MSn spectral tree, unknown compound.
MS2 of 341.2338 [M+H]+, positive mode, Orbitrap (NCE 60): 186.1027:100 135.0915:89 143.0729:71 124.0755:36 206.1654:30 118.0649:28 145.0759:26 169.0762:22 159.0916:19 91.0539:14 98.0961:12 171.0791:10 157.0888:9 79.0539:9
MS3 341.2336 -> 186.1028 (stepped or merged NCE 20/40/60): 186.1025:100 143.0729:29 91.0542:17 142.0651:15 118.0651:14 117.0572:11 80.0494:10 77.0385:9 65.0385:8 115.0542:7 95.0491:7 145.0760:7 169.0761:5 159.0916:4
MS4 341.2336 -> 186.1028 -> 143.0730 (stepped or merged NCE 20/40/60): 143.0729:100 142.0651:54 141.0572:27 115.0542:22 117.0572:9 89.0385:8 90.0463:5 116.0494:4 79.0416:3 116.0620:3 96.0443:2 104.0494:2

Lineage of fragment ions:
C20H29N4O+ -(C9H17NO)-> C11H12N3+ -(CH3N2)-> C10H9N+
Q: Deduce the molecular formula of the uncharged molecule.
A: C20H28N4O
Q: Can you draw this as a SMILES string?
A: Cc1cc(C)n(-c2ccc(CNC3CCCC34CCOCC4)cn2)n1
